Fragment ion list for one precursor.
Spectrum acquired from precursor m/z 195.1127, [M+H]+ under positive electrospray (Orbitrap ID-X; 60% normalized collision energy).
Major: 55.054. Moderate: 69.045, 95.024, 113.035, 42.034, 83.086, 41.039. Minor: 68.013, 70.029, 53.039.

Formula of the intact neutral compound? C10H14N2O2
Please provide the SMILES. O=C(O)c1cnn(C2CCCCC2)c1
